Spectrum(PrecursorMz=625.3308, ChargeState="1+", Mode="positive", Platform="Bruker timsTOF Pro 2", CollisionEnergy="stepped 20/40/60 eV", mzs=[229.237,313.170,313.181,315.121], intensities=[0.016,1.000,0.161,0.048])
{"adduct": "[2M+H]+", "formula": "C14H24N4O2S", "precursor_ion": "C28H49N8O4S2+", "rdbe": "5"}
